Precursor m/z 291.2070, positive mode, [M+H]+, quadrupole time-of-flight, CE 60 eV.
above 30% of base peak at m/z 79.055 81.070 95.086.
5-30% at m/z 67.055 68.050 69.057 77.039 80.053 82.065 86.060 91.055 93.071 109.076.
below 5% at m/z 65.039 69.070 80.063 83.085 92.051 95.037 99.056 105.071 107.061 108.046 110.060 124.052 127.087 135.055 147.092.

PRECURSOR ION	C17H27N2O2+
FRAGMENTS	95.086 C7H11+; 93.071 C7H9+; 81.070 C6H9+; 79.055 C6H7+; 77.039 C6H5+; 69.057 C4H7N+; 68.050 C4H6N+; 67.055 C5H7+
FORMULA	C17H26N2O2
SMILES	C1CC2CCCCC2CC1C(=O)N1CCC(O)(CC#N)C1
